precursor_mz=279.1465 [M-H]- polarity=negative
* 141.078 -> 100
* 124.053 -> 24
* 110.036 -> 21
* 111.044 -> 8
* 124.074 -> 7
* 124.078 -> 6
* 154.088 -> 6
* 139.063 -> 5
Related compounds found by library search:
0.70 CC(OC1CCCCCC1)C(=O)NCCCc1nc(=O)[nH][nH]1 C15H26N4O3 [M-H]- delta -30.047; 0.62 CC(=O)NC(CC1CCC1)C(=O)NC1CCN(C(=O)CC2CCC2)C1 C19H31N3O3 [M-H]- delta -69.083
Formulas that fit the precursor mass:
C13H20N4O3 (+0.8 ppm), C8H21ClN8O (+3.9 ppm), C11H25N2O4P (-5.1 ppm), C13H23ClF2N2 (+7.1 ppm), C11H17FN8 (-8.0 ppm); 12 CHNOPSFCl formulas within 10 ppm
Deduce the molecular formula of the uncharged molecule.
C13H20N4O3
Fragmentation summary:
154.088 C8H12NO2-, 141.078 C5H9N4O-, 139.063 C5H7N4O-, 124.078 C7H10NO-, 124.053 C5H6N3O-, 110.036 C4H4N3O-
Elucidated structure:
O=C(NCCCc1nc(=O)[nH][nH]1)C1OCC2CCCC21
Instrument:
Bruker timsTOF Pro 2
Which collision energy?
60 eV
Collision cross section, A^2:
163.4
